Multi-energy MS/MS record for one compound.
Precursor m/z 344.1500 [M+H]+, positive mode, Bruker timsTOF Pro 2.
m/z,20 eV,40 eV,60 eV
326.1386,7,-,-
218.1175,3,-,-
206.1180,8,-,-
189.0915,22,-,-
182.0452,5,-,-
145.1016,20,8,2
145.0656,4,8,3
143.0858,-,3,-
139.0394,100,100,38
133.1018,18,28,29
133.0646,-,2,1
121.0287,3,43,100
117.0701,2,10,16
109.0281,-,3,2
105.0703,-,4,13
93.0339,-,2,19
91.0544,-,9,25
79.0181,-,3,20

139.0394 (C7H7O3+) dominates at low energy and 121.0287 (C7H5O2+) at high energy.
Fragments	189.0915 C12H13O2+, 145.1016 C11H13+, 139.0394 C7H7O3+, 133.1018 C10H13+, 121.0287 C7H5O2+, 117.0701 C9H9+, 105.0703 C8H9+, 93.0339 C6H5O+
Formula	C19H21NO5
Smiles	Cc1oc(CNC(=O)C2CCCOC2c2ccccc2)cc1C(=O)O
Name	2-methyl-5-{[(2-phenyloxan-3-yl)formamido]methyl}furan-3-carboxylic acid
